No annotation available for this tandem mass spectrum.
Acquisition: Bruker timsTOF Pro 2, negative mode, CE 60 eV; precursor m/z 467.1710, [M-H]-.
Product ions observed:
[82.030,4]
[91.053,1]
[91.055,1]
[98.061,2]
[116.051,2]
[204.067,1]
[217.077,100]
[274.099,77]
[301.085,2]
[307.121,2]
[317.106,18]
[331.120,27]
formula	C27H24N4O4
smiles	Cn1cc(C=C2CN(Cc3ccccc3)Cc3c2nc2ccccc2c3C(=O)O)c(=O)n(C)c1=O
